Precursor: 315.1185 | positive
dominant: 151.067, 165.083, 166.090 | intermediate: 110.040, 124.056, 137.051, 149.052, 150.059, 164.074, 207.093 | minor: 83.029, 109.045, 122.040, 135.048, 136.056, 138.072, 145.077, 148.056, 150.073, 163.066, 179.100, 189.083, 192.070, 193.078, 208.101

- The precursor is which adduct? [M+H]+
- Formula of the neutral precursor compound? C14H19FN2O3S
- Peak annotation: 166.090 C6H16NO2S+, 165.083 C9H10FN2+, 151.067 C8H8FN2+, 137.051 C7H6FN2+, 110.040 C6H5FN+
- Mass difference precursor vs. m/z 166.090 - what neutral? C8H4FNO
- SMILES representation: c12ccc(F)cc1N(C)CCN2C(=O)CS(=O)(=O)CCC
- Instrument: Bruker timsTOF Pro 2
- Energy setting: 60 eV
- CCS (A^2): 165.8
